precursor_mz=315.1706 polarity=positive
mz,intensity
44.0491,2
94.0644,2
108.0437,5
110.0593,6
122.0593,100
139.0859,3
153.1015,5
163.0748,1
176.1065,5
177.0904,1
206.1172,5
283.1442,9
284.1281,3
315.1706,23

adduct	[M+H]+
candidate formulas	C18H22N2O3 (+0.9 ppm), C13H25F3N2OS (-2.1 ppm), C15H23FN2O4 (-2.7 ppm), C14H26F3O2P (+3.4 ppm); 19 CHNOPSFCl formulas within 5 ppm
formula	C18H22N2O3
precursor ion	C18H23N2O3+
fragments	283.1442 C17H19N2O2+, 122.0593 C7H8NO+, 110.0593 C6H8NO+
neutral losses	CH4O (methanol) to 283.1442
smiles	c1ccc(CN(C)C(=O)CCc2cccc(OC)c2)c(OC)n1
name	3-(3-METHOXYPHENYL)-N-[(2-METHOXYPYRIDIN-3-YL)METHYL]-N-METHYLPROPANAMIDE
instrument	Orbitrap ID-X
collision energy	NCE 20%
